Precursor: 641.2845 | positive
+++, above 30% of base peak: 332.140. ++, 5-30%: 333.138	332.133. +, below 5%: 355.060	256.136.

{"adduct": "[2M+Na]+", "formula": "C18H19N3O2", "instrument": "Bruker timsTOF Pro 2", "collision_energy": "40 eV", "ccs": "239.0"}
